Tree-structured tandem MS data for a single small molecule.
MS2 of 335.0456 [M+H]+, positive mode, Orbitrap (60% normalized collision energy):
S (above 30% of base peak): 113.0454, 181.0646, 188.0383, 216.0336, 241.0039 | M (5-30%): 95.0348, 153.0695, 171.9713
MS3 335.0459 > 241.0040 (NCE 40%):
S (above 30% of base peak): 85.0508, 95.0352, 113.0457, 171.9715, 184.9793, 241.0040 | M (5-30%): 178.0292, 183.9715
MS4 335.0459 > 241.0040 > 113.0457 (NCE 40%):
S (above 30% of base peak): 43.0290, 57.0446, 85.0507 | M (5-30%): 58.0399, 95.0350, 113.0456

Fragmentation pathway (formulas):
C15H13Cl2N4O+ -(C6H6O)-> C9H7Cl2N4+
Chemical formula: C15H12Cl2N4O
Canonical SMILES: Clc1ccc(C2CC(c3ccco3)n3ncnc3N2)cc1Cl
